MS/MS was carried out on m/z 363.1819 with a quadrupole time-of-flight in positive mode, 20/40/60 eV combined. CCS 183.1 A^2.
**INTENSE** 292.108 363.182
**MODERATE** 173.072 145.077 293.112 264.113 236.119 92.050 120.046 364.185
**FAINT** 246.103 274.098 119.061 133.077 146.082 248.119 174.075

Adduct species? [M+H]+
Neutral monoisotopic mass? 362.1743
Deduce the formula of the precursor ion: C21H23N4O2+
Write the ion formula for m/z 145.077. C9H9N2+
Formula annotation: C21H22N4O2
Suggested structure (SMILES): Cc1cccn2c(=O)cc(CNc3ccccc3C(=O)N3CCCC3)nc12
